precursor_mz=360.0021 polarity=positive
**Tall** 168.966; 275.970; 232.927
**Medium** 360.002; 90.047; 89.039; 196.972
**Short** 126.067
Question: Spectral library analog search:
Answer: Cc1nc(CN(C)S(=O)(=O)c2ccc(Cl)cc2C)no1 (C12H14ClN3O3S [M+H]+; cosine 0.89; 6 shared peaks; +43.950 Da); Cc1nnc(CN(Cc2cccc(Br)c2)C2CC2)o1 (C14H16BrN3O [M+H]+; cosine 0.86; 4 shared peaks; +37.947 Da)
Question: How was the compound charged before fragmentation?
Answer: [M+H]+
Question: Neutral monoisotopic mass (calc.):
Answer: 358.9939
Question: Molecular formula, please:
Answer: C12H14BrN3O3S
Question: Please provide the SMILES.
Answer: Cc1noc(CN(C)S(=O)(=O)c2cc(Br)ccc2C)n1
Question: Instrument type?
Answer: Bruker timsTOF Pro 2
Question: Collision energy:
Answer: stepped 20/40/60 eV
Question: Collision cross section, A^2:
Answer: 170.4
